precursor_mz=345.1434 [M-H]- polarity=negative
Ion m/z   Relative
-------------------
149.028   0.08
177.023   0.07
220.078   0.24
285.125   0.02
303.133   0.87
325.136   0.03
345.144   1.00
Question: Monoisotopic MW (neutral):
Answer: 346.1504
Question: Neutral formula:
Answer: C16H21F3N2O3
Question: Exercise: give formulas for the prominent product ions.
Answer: 325.136 C16H19F2N2O3-; 303.133 C14H18F3N2O2-; 220.078 C12H11FNO2-
Question: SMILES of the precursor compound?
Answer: CC(=O)NC(C)C(=O)NCc1ccc(OC(C)C)cc1C(F)(F)F
Question: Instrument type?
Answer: Bruker timsTOF Pro 2
Question: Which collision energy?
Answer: 20 eV
Question: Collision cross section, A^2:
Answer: 187.4
